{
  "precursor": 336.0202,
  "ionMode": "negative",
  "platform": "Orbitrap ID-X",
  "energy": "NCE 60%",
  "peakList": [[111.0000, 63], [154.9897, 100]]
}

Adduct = [M-H]-
Neutral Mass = 337.0272
Formula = C16H13Cl2NO3
Rdbe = 10
Smiles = Cc1ccc(Cl)cc1NC(=O)COC(=O)c1cccc(Cl)c1
